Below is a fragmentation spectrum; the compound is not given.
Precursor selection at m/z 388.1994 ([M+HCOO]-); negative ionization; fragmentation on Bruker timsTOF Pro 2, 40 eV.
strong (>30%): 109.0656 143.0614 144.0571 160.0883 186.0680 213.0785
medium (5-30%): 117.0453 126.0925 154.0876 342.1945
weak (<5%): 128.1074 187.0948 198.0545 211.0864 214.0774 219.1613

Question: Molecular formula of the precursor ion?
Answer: C19H26N5O4-
Question: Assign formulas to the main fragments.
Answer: 186.0680 C10H8N3O-, 144.0571 C8H6N3-, 109.0656 C7H9O-
Question: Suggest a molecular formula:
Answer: C18H25N5O2
Question: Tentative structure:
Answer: CC(NC(=O)NC1CCCCC1CO)c1cccc(-n2cncn2)c1
Question: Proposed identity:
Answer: 3-[2-(hydroxymethyl)cyclohexyl]-1-{1-[3-(1H-1,2,4-triazol-1-yl)phenyl]ethyl}urea
